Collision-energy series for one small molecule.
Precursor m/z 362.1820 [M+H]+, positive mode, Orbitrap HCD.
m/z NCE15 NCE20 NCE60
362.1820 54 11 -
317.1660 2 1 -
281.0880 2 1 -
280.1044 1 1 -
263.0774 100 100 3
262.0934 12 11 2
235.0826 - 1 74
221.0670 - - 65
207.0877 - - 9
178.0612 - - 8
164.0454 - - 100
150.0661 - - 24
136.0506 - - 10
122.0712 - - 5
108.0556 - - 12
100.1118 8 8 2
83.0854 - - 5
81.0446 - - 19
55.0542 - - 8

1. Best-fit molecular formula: C17H23N5O4
2. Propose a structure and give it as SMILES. Cn1c(=O)c2nc(CCC(=O)NC3CCCCC3)c(=O)[nH]c2n(C)c1=O
